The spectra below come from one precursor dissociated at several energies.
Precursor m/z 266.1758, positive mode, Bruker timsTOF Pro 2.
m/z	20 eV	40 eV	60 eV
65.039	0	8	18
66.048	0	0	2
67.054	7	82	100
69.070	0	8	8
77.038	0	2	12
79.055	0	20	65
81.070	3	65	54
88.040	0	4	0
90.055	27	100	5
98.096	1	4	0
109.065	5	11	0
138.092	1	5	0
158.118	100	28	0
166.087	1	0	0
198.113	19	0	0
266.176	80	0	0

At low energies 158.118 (C8H16NO2+) dominates the spectrum; 67.054 (C5H7+) does so at high energies.
- Precursor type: [M+H]+
- Main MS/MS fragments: 198.113 C10H16NO3+, 158.118 C8H16NO2+, 109.065 C7H9O+, 90.055 C3H8NO2+, 81.070 C6H9+, 79.055 C6H7+, 77.038 C6H5+, 67.054 C5H7+
- Neutral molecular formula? C15H23NO3
- Candidate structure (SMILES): COC(=O)CN(C(=O)CC1C=CCC1)C1CCCC1
